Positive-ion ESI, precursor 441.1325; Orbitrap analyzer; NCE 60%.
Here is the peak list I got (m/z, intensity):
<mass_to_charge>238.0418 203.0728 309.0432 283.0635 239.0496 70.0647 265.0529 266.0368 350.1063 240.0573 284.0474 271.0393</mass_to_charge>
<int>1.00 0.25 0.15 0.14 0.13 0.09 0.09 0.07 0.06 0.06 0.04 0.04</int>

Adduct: [M+H]+. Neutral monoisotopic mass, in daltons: 440.1251. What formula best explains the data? C22H21ClN4O4. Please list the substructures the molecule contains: carboxylic acid; amide; urea; benzene ring; pyridine; aryl chloride. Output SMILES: NC(=O)NCCCC(NC(=O)c1cc(-c2ccc(Cl)cc2)nc2ccccc12)C(=O)O. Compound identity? EiM08-22269.
